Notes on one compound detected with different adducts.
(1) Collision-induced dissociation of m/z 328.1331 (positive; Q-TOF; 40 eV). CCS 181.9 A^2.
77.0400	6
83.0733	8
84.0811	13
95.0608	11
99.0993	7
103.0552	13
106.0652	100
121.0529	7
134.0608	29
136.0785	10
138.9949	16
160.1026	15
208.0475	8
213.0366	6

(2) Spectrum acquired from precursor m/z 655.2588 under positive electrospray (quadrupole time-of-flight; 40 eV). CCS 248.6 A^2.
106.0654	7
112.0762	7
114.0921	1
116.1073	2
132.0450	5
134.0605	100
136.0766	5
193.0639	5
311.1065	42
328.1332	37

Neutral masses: 327.1258 from 328.1331 as [M+H]+; 327.1258 from 655.2588 as [2M+H]+.
FORMULA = C14H21N3O4S
FRAGMENTS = from the [2M+H]+ precursor, 193.0639 C6H13N2O3S+; 136.0766 C8H10NO+; 134.0605 C8H8NO+; 112.0762 C6H10NO+; 106.0654 C7H8N+
NAME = 4-({[(2,6-dimethylmorpholin-4-yl)sulfonyl]amino}methyl)benzamide
SMILES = CC1CN(S(=O)(=O)NCc2ccc(C(N)=O)cc2)CC(C)O1
